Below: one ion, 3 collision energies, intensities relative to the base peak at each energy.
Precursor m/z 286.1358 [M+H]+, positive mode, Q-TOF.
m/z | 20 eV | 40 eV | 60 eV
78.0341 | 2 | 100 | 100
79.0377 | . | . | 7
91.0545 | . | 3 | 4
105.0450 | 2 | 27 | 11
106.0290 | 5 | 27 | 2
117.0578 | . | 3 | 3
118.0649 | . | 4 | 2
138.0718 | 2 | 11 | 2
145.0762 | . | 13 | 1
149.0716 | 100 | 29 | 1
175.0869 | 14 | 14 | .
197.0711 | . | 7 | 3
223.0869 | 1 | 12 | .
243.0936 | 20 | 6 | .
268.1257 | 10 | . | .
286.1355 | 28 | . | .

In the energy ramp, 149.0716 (C8H9N2O+) starts as the base peak and 78.0341 (C5H4N+) ends as it.
1. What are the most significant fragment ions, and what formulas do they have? 268.1257 C16H15FN3+; 243.0936 C14H12FN2O+; 223.0869 C14H11N2O+; 175.0869 C10H11N2O+; 149.0716 C8H9N2O+; 145.0762 C9H9N2+; 138.0718 C8H9FN+; 106.0290 C6H4NO+
2. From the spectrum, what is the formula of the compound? C16H16FN3O
3. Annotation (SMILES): O=C(c1ccccn1)N1CCN(c2ccccc2F)CC1
